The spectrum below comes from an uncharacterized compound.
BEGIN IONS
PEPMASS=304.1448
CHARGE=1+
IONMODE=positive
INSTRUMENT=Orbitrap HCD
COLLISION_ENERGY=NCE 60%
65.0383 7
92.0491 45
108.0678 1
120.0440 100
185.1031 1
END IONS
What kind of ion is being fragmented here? [M+H]+. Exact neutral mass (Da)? 303.1372. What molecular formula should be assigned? C19H17N3O. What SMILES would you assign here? Nc1ccccc1C(=O)Nc1ccc(Nc2ccccc2)cc1.
